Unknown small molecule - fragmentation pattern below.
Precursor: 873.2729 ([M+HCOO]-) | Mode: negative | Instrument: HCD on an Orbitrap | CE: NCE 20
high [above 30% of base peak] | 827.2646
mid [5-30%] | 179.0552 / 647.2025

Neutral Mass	828.2747
Precursor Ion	C31H53O28-
Fragments	827.2646 C30H51O26-; 647.2025 C24H39O20-
Neutral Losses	CH2O2 (formic acid from the adduct) to 827.2646
Formula	C30H52O26
Rdbe	5
Class	Organic oxygen compounds > Organooxygen compounds > Carbohydrates and carbohydrate conjugates
Np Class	Carbohydrates / Saccharides / Polysaccharides
Smiles	OCC1OC(OC2(COC3(COC4(COC5(CO)OC(CO)C(O)C5O)OC(CO)C(O)C4O)OC(CO)C(O)C3O)OC(CO)C(O)C2O)C(O)C(O)C1O
Name	1F-Fructofuranosylnystose
